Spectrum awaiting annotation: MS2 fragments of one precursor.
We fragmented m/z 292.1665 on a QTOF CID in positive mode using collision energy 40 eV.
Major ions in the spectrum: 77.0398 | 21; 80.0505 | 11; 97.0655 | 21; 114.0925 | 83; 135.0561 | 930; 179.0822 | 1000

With [M+H]+ as the ion type, we get M = 292.1665 - 1.0073 = 291.1592.
Within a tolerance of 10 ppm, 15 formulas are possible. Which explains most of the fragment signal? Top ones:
C12H22FN3O4 -0.7 ppm, 100%
C13H26NO4P -2.5 ppm, 99%
C14H26ClNO3 -3.1 ppm, 98%
C15H21N3O3 +3.2 ppm, 100%
C8H18FN9O2 +8.5 ppm, 100%
Candidate C15H21N3O3 preferred (+3.2 ppm, RDBE 7); candidates such as C12H22FN3O4 achieve the same coverage only with more heteroatom kinds.
Reading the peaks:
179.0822 C9H11N2O2+, loss of C6H11NO
135.0561 C7H7N2O+, loss of C8H15NO2
114.0925 C6H12NO+, loss of C9H10N2O2
Fragment-to-structure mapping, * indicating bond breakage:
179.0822 *C(=O)c1n[nH]c2c1CC(C)OC2C
114.0925 *N1CC2(CCCO2)C1
Everything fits O1CCCC12CN(C(=O)c1n[nH]c3c1CC(C)OC3C)C2, a C15H21N3O3 molecule.
